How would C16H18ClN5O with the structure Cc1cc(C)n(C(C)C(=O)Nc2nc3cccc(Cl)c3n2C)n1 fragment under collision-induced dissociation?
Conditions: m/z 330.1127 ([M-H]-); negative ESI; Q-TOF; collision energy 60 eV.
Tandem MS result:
# major, >30%
95.0615, 165.0105
# moderate, 5-30%
180.0327
# minor, <5%
192.0124, 218.0155
CCS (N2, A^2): 181.6
